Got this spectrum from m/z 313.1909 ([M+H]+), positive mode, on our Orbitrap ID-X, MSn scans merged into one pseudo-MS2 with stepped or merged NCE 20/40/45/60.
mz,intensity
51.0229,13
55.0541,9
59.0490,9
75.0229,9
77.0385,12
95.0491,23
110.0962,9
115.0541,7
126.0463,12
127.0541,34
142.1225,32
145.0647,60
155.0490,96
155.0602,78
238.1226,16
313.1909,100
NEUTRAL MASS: 312.1838
PRECURSOR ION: C19H25N2O2+
FRAGMENTS: 155.0490 C11H7O+, 142.1225 C8H16NO+, 127.0541 C10H7+
DIAGNOSTIC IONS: 77.0385 = phenyl
FORMULA: C19H24N2O2
RDBE: 9
SMILES: COCCN1CCC(NC(=O)c2ccc3ccccc3c2)CC1
